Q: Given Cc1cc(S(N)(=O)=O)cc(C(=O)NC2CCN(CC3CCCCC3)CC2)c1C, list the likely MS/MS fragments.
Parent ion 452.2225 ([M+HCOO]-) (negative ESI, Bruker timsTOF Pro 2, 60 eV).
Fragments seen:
Tall, above 30% of base peak | 79.980
Medium, 5-30% | 406.216,184.044
